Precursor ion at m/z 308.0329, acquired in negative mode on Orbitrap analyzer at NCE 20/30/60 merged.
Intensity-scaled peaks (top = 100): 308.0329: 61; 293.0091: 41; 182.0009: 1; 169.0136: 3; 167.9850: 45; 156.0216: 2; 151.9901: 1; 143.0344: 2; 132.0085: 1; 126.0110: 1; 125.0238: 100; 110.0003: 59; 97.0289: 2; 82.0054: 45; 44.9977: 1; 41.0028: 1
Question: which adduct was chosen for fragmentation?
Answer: [M-H]-
Question: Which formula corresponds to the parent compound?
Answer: C14H12ClNO5
Question: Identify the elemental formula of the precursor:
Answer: C14H11ClNO5-
Question: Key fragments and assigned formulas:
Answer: 293.0091 C13H8ClNO5-; 167.9850 C7H3ClNO2-; 125.0238 C6H5O3-
Question: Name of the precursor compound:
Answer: N-(3-chloro-4-methoxyphenyl)-5-methoxy-4-oxo-4H-pyran-2-carboxamide
Question: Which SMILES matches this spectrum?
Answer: COc1ccc(NC(=O)c2cc(=O)c(OC)co2)cc1Cl
